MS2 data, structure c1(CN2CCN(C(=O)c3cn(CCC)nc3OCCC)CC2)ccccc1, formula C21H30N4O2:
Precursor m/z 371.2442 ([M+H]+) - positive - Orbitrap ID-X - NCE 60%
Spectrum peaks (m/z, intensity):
195.113 90 C10H15N2O2+
153.066 999 C7H9N2O2+
111.019 706
